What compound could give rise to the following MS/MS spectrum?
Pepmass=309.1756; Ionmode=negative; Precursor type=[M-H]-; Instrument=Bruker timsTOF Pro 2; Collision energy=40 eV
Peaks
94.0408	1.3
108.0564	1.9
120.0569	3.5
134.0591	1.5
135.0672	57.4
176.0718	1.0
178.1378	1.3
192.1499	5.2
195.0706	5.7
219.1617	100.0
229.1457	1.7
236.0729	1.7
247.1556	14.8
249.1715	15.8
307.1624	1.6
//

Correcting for [M-H]-, the parent compound comes out at 309.1756 + 1.0073 = 310.1829 Da.
formula_candidates=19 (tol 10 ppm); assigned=C15H26N4OS; error=+0.5 ppm; rdbe=5
Peak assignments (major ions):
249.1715 C13H21N4O-, loss of C2H4S
247.1556 C13H19N4O-, loss of C2H6S
219.1617 C12H19N4-, loss of C3H6OS
195.0706 C8H11N4S-, loss of C7H14O
192.1499 C11H18N3-, loss of C4H7NOS
135.0672 C6H7N4-, loss of C9H18OS
120.0569 C6H6N3-, loss of C9H19NOS
Cleavage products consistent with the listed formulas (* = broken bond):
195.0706 *Nc1cc(N2CCSCC2)ncn1
192.1499 *CC(CC(C)(C)C)Nc1cc(*)ncn1
Correct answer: CC(C)(C)CC(CO)Nc1cc(N2CCSCC2)ncn1 with formula C15H26N4OS
